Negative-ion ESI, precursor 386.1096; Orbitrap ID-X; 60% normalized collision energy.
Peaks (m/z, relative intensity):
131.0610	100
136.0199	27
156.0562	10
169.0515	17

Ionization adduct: [M-H]-
Mass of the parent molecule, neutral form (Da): 387.1165
State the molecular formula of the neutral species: C18H18FN5O2S
Fragment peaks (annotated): 169.0515 C9H5N4-
Substructures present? methoxy, aniline nitrogen, benzene ring, aryl fluoride
In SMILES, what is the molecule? COc1cc(F)ccc1-c1ncnc(Nc2cccc(CS(C)(=N)=O)c2)n1
Assigned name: Atuveciclib
